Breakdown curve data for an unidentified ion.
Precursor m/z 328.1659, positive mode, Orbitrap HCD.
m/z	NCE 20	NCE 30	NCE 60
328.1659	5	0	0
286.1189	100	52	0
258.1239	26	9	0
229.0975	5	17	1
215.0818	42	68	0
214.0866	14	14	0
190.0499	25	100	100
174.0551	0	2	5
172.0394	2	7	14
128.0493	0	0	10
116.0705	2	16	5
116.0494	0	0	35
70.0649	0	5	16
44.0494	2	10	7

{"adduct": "[M+H]+", "fragments": "286.1189 C15H16N3O3+, 258.1239 C14H16N3O2+, 229.0975 C13H13N2O2+, 215.0818 C12H11N2O2+, 214.0866 C13H12NO2+, 172.0394 C10H6NO2+, 116.0494 C8H6N+, 70.0649 C4H8N+", "formula": "C18H21N3O3", "smiles": "C1CCN(C(=O)c2cc3ccccc3nc2OCCC)CC(=O)N1"}
